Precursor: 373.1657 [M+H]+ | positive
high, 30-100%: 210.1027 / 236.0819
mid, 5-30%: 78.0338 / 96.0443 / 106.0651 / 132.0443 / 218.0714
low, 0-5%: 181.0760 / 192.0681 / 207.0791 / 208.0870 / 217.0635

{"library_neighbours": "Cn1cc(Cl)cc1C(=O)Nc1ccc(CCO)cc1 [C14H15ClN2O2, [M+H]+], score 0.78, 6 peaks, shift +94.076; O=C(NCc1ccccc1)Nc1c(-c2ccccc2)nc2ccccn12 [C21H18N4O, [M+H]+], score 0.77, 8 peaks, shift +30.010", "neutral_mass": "372.1586", "formula": "C22H20N4O2", "smiles": "N(C(=O)NCc1ccc(OC)cc1)c1ccccc1-c1cn2ccccc2n1", "instrument": "Orbitrap ID-X, MSn scans merged into one pseudo-MS2", "collision_energy": "merged NCE 15/20/40/60"}
